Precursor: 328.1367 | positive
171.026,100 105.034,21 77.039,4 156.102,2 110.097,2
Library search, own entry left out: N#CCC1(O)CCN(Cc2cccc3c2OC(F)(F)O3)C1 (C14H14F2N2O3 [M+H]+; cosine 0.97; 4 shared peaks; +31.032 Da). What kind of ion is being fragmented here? [M+H]+. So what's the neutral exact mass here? 327.1282. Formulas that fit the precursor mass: C10H23FN5O2PS (0.0 ppm), C11H23ClFN5OS (-0.5 ppm), C16H19F2NO4 (+3.7 ppm), C9H22N5O6P (-4.1 ppm), C17H20F3NS (+7.9 ppm); 46 CHNOPSFCl formulas within 10 ppm. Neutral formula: C16H19F2NO4. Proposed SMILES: CC1CC(C(=O)O)CC(C)N1Cc1cccc2c1OC(F)(F)O2. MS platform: Bruker timsTOF Pro 2. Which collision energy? 40 eV.
